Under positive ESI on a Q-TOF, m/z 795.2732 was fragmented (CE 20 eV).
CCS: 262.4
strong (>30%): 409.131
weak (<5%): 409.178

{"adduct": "[2M+Na]+", "neutral_mass": "386.1413", "formula": "C19H22N4O3S"}
